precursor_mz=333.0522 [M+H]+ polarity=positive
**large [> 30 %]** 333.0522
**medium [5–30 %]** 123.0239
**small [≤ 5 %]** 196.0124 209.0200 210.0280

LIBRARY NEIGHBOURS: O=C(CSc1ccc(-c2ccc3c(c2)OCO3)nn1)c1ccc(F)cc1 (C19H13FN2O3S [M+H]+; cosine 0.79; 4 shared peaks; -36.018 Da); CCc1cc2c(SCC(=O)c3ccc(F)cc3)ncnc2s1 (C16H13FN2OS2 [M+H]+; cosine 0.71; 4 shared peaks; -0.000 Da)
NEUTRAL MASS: 332.0453
FORMULA: C16H13FN2OS2
FRAGMENTS: 123.0239 C7H4FO+
RDBE: 11
SMILES: Cc1sc2ncnc(SCC(=O)c3ccccc3F)c2c1C
INSTRUMENT: Orbitrap ID-X
COLLISION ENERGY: NCE 20
